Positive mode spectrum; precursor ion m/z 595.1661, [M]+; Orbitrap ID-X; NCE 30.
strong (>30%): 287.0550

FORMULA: C27H31O15+
SMILES: CC1OC(OCC2OC(Oc3cc4c(O)cc(O)cc4[o+]c3-c3ccc(O)c(O)c3)C(O)C(O)C2O)C(O)C(O)C1O
NAME: Cyanidin 3-O-rutinoside
REPORTED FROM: Prunus avium, Rubus idaeus, Ribes nigrum, Punica granatum and 79 more
